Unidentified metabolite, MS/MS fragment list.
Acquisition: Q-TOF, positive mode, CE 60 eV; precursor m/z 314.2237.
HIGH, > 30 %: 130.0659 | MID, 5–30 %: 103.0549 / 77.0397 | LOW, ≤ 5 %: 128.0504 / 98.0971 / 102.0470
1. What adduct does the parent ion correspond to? [M+H]+
2. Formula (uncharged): C19H27N3O
3. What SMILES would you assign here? c1cc(CNC2CCN(CC3CCOC3)CC2)c2cc[nH]c2c1
4. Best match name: N-[(1H-indol-4-yl)methyl]-1-[(oxolan-3-yl)methyl]piperidin-4-amine
